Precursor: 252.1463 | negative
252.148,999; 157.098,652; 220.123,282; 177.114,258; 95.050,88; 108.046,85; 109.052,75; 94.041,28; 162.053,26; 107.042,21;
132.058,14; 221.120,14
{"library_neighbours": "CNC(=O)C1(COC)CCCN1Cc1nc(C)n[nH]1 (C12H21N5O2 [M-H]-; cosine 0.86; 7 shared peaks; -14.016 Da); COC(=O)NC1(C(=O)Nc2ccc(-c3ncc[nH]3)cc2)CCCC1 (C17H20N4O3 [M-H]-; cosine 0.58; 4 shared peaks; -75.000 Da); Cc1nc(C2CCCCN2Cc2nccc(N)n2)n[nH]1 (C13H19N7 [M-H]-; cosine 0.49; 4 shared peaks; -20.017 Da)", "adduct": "[M-H]-", "formula": "C11H19N5O2", "smiles": "COCC1(C(N)=O)CCCN1Cc1nc(C)n[nH]1", "name": "2-(methoxymethyl)-1-[(3-methyl-1H-1,2,4-triazol-5-yl)methyl]pyrrolidine-2-carboxamide", "instrument": "Bruker timsTOF Pro 2", "collision_energy": "20/40/60 eV combined", "ccs": "158.2"}
